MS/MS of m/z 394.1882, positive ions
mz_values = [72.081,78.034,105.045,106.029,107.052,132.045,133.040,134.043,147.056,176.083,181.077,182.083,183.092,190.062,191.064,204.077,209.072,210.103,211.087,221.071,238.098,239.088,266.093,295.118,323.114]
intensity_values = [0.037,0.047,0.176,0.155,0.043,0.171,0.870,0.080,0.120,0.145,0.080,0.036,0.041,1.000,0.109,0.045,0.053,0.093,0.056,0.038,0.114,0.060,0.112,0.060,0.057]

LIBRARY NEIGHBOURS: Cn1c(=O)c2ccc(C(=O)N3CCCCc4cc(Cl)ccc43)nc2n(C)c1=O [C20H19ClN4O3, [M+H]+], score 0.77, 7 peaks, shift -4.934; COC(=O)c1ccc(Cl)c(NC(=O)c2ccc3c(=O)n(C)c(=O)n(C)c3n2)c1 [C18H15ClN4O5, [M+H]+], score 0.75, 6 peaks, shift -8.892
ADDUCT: [M+H]+
CANDIDATE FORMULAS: C21H23N5O3 (+2.1 ppm), C12H30Cl2FN7O2 (-3.3 ppm), C15H31ClF3N3OS (-4.9 ppm), C21H26ClF2N3 (+6.6 ppm), C18H25ClFN7 (-8.8 ppm); 82 CHNOPSFCl formulas within 10 ppm
FORMULA: C21H23N5O3
FRAGMENTS: 295.118 C16H15N4O2+, 190.062 C9H8N3O2+, 176.083 C9H10N3O+, 147.056 C8H7N2O+, 132.045 C8H6NO+
SMILES: n1(C)c(=O)c2ccc(C(=O)Nc3ccccc3CN3CCCC3)nc2n(C)c1=O
INSTRUMENT: Bruker timsTOF Pro 2
COLLISION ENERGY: 60 eV
CCS: 198.5
